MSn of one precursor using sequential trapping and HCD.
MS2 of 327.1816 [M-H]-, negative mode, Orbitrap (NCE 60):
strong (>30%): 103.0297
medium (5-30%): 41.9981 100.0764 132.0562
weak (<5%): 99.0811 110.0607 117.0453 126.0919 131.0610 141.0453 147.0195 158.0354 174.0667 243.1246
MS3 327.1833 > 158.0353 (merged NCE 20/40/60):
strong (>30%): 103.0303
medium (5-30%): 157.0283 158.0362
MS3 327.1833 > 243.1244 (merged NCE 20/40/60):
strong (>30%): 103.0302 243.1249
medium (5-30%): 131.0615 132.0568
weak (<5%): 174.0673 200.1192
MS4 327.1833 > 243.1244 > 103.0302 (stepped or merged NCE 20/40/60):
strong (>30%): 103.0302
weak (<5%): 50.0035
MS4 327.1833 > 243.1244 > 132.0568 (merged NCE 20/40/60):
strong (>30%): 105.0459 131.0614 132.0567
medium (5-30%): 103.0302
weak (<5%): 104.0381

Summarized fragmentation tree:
C18H23N4O2- -(C10H19NO)-> C8H4N3O-
C18H23N4O2- -(C5H8O)-> C13H15N4O- -(C7H12N2O)-> C6H3N2-
C18H23N4O2- -(C5H8O)-> C13H15N4O- -(C6H9NO)-> C7H6N3-
1. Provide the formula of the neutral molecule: C18H24N4O2
2. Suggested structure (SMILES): C(NC(=O)C1CCCN(C(=O)C(C)CC)C1)c1ccnc(C#N)c1
